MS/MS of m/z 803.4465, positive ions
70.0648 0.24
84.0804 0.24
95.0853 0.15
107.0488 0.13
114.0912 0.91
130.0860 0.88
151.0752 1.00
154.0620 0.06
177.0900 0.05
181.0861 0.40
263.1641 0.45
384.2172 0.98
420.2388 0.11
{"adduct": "[M+H]+", "formula": "C46H62N2O10", "groups": "ester; amide; methoxy; tertiary amine; benzene ring; piperidine; morpholine", "smiles": "COc1ccc(CCC(OC(=O)C2CCCCN2C(=O)C(c2cc(OC)c(OC)c(OC)c2)C2CCCCC2)c2cccc(OCCN3CCOCC3)c2)cc1OC", "name": "SAFit2", "instrument": "Orbitrap ID-X", "collision_energy": "NCE 20/30/60 merged"}
